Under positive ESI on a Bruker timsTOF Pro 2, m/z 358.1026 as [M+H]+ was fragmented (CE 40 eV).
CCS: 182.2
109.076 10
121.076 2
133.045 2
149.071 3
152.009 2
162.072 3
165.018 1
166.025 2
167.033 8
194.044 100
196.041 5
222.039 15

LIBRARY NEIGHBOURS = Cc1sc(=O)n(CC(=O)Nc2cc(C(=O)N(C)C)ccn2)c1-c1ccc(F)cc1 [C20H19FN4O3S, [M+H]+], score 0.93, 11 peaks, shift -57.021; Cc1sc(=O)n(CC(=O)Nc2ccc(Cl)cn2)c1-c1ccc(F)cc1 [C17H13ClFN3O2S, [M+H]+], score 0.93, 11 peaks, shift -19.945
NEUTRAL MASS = 357.0947
FORMULA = C18H16FN3O2S
PRECURSOR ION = C18H17FN3O2S+
SMILES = Cc1cccnc1NC(=O)Cn1c(-c2ccc(F)cc2)c(C)sc1=O
NAME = 2-[4-(4-fluorophenyl)-5-methyl-2-oxo-2,3-dihydro-1,3-thiazol-3-yl]-N-(3-methylpyridin-2-yl)acetamide
